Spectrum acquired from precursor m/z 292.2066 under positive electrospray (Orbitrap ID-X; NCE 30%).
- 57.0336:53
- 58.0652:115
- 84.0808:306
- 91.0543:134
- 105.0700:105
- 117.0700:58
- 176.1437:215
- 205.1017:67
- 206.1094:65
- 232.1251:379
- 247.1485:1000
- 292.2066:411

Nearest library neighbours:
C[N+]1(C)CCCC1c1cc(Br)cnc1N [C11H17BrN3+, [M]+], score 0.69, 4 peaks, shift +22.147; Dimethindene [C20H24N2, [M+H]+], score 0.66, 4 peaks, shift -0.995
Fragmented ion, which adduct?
[M+H]+
What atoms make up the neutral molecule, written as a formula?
C21H25N
Which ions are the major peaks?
247.1485 C19H19+; 232.1251 C18H16+; 84.0808 C5H10N+
Notable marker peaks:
58.0652 = dimethyliminium
Any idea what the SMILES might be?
CN(C)CCC=C1c2ccccc2C(C)(C)c2ccccc21
Title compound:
Melitracen
